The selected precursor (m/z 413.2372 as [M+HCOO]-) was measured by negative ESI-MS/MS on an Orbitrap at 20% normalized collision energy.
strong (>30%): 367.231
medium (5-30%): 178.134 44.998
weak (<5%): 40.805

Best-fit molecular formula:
C19H30F2N4O
2D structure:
Cc1cn(C2CCCCC2)nc1NC(=O)NC(C)C1CCC(F)(F)CC1
